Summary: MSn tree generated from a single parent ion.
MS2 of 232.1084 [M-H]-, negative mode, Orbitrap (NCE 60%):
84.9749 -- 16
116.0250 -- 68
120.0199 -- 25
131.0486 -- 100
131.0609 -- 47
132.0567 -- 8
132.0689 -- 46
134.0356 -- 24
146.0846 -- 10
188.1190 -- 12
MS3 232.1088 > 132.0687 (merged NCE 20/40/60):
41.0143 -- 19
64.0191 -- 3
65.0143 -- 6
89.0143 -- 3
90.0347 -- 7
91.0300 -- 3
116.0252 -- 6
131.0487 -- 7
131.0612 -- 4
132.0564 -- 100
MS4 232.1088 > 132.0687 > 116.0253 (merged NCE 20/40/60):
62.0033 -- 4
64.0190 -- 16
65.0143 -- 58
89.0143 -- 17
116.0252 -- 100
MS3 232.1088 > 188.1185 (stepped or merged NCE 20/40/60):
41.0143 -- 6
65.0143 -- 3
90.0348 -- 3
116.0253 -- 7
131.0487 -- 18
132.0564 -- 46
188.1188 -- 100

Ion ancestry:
C12H14N3O2- -(CO2)-> C11H14N3-
1. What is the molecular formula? C12H15N3O2
2. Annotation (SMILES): CCC(C)n1ncc2c(C(=O)O)cc(C)nc21
